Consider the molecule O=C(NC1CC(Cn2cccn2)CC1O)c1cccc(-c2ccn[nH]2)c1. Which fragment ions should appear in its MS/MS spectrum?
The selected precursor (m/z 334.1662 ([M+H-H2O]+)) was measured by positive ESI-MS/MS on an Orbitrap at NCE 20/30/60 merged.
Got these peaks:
mz_array <- c(79.0541, 69.0446, 147.0918, 334.1664, 143.0603, 171.0558, 95.0489, 145.0758, 188.0823, 212.1189, 196.0862, 116.0493)
intensity_array <- c(100, 90, 68, 48, 28, 27, 14, 13, 11, 6, 5, 4)
label <- c("C6H7+", "C3H5N2+", "C9H11N2+", "C19H20N5O+", "C9H7N2+", "C10H7N2O+", "C6H7O+", "C9H9N2+", "C10H10N3O+", "C13H14N3+", "C12H10N3+", "C8H6N+")
